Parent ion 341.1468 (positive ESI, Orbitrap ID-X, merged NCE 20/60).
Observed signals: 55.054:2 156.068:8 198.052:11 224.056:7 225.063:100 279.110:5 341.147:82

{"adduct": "[M+H]+", "formula": "C17H19F3N2O2", "groups": "alcohol, aniline nitrogen, benzene ring, pyridine, piperidine, trifluoromethyl", "smiles": "OCCOC1CCN(c2ccnc3cc(C(F)(F)F)ccc23)CC1"}
